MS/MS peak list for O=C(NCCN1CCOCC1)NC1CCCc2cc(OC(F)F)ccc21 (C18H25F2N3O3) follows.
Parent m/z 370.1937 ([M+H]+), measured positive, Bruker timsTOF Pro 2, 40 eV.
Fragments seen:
BIG PEAKS (above 30% of base peak): [197.078 [C11H11F2O+]]
MID-SIZE PEAKS (5-30%): [87.056 [C3H7N2O+], 114.092 [C6H12NO+], 129.070, 131.118 [C6H15N2O+], 147.081, 157.098 [C7H13N2O2+]]
SMALL PEAKS (below 5%): [149.077, 157.065 [C11H9O+]]
Collision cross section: 187.5
